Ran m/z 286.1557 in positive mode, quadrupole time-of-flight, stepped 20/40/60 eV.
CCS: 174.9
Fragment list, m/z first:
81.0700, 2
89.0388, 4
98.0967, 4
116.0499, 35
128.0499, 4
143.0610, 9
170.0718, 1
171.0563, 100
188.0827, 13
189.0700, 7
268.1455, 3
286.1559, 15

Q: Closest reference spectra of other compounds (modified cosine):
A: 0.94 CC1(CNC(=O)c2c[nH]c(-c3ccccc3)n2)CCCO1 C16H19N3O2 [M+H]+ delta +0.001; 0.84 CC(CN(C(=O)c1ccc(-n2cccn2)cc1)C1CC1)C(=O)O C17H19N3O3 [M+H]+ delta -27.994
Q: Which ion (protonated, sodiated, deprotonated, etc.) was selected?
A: [M+H]+
Q: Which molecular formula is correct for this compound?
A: C16H19N3O2
Q: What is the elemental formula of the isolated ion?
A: C16H20N3O2+
Q: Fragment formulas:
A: 188.0827 C10H10N3O+; 171.0563 C10H7N2O+; 143.0610 C9H7N2+
Q: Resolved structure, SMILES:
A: O=C(NCC1(CO)CCC1)c1c[nH]c(-c2ccccc2)n1
